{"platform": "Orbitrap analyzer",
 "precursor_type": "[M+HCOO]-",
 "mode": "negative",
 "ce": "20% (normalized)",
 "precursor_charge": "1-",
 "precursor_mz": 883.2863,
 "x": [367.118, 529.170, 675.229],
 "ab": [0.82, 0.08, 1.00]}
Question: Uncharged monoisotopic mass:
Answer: 838.2895
Question: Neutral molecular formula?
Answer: C39H50O20
Question: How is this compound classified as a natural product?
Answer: Shikimates and Phenylpropanoids; Flavonoids
Question: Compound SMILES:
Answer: C1(C)OC(Oc2c(-c3ccc(OC)cc3)oc3c(CC=C(C)C)c(OC4OC(CO)C(O)C(O)C4O)cc(O)c3c2=O)C(O)C(OC2OC(CO)C(O)C(O)C2O)C1O
Question: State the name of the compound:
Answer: Epimedin A1
Question: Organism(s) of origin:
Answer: Vancouveria hexandra
